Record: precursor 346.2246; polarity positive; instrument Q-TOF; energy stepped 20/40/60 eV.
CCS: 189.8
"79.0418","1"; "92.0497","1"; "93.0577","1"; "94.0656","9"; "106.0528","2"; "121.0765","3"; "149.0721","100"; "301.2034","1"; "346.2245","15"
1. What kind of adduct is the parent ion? [M+H]+
2. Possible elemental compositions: C18H27N5O2 (+2.5 ppm), C17H31NO6 (+6.3 ppm), C16H26F3N5 (+9.5 ppm); 18 CHNOPSFCl formulas within 10 ppm
3. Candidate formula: C18H27N5O2
4. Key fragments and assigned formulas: 149.0721 C8H9N2O+, 94.0656 C6H8N+
5. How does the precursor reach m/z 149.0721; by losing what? C10H19N3O
6. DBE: 8
7. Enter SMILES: C1CC(C(N)=O)N(C2CCN(C(=O)c3ccc(N(C)C)nc3)CC2)C1
